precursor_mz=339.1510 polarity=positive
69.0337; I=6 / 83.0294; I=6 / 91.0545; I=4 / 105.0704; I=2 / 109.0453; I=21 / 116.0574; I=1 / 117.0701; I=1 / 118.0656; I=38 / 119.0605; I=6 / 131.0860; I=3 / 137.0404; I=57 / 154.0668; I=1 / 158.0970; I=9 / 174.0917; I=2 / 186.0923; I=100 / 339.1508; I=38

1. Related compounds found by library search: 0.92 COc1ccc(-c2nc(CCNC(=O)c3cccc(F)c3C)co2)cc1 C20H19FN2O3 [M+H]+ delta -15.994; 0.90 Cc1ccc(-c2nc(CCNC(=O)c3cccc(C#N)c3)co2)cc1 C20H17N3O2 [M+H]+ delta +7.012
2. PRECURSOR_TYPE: [M+H]+
3. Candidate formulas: C13H19FN8S (-0.1 ppm), C22H23ClO (-0.1 ppm), C20H19FN2O2 (+2.0 ppm), C17H23FN2O2S (-8.0 ppm), C17H20F6 (-9.5 ppm); 53 CHNOPSFCl formulas within 10 ppm
4. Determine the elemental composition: C20H19FN2O2
5. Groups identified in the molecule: amide; benzene ring; aryl fluoride
6. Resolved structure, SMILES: Cc1ccc(-c2nc(CCNC(=O)c3ccc(C)cc3F)co2)cc1
7. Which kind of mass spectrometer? Bruker timsTOF Pro 2
8. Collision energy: 20/40/60 eV combined
9. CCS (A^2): 181.1
